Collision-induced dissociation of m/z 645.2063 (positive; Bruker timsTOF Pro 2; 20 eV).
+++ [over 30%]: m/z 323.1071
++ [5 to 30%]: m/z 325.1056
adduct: [2M+H]+
neutral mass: 322.0987
formula: C15H18N2O4S
